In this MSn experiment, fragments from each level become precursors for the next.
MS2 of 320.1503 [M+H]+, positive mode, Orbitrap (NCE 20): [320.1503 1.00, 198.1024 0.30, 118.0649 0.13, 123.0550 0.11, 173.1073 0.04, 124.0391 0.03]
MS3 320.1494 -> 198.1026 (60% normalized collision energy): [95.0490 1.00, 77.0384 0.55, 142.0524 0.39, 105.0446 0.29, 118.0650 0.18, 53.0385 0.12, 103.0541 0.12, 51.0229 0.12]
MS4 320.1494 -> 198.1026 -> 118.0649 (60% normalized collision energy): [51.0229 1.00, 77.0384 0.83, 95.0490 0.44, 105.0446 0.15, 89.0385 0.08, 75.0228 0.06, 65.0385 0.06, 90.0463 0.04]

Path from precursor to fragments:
C18H18N5O+ -(C6H6N2O)-> C12H12N3+
1. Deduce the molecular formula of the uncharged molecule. C18H17N5O
2. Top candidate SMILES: Cc1nn(-c2ccccc2)c(C)c1C=NNC(=O)c1ccccn1
